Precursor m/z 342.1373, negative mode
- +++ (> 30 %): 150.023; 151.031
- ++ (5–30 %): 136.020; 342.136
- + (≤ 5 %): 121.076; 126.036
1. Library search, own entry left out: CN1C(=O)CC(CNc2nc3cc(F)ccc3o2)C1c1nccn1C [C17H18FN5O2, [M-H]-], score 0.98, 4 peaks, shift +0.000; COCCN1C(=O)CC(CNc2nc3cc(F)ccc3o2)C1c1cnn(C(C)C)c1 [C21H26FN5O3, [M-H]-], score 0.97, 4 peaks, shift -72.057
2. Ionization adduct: [M-H]-
3. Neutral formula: C17H18FN5O2
4. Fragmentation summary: 151.031 C7H4FN2O-
5. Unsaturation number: 11
6. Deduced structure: CN1C(=O)CC(CNc2nc3cc(F)ccc3o2)C1c1cnn(C)c1
7. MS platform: Bruker timsTOF Pro 2
8. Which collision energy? 40 eV
9. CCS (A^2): 191.8
